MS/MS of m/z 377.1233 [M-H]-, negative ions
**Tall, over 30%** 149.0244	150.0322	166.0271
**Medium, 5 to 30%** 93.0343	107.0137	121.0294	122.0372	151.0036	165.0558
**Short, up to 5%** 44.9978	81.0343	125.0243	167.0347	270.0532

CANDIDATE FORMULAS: C12H23Cl2F3N6 (-2.0 ppm), C19H22O8 (-2.4 ppm), C21H16F2N4O (+3.6 ppm), C20H26O3S2 (-4.7 ppm); 66 CHNOPSFCl formulas within 5 ppm
FORMULA: C19H22O8
FRAGMENTS: 166.0271 C8H6O4-; 150.0322 C8H6O3-; 149.0244 C8H5O3-
CLASS: Lignans, neolignans and related compounds
SMILES: COC(=O)c1ccc(OC(CO)C(O)c2ccc(O)c(OC)c2)c(OC)c1
INSTRUMENT: Orbitrap ID-X
COLLISION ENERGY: NCE 60
